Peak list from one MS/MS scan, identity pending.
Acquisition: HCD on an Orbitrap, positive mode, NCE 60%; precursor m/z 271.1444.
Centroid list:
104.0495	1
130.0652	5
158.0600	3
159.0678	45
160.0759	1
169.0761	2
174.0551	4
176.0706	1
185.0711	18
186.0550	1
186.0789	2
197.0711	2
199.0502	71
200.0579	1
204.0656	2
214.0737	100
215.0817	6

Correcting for [M+H]+, the parent compound comes out at 271.1444 - 1.0073 = 270.1371 Da.
Formula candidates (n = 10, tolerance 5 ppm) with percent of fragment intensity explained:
C8H20ClFN6O 0.0 ppm, 76%
C7H20FN6O2P +0.7 ppm, 43%
C16H18N2O2 +1.1 ppm, 99%
C9H18N8S -1.4 ppm, 2%
C11H19ClN6 +4.3 ppm, 8%
Scoring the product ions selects C16H18N2O2 (mass error +1.1 ppm, RDBE 9).
Sub-formulas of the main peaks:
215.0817 C12H11N2O2+, loss of C4H8
214.0737 C12H10N2O2+, loss of C4H9
199.0502 C11H7N2O2+, loss of C5H12
185.0711 C11H9N2O+, loss of C5H10O
159.0678 C10H9NO+, loss of C6H10NO
158.0600 C10H8NO+, loss of C6H11NO
130.0652 C9H8N+, loss of C7H11NO2
Metabolite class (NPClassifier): Alkaloids / Anthranilic acid alkaloids
What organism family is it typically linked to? Trichocomaceae
Which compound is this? Quinolactacin A, C16H18N2O2, SMILES CCC(C)C1NC(=O)c2c1n(C)c1ccccc1c2=O.
Mirror-image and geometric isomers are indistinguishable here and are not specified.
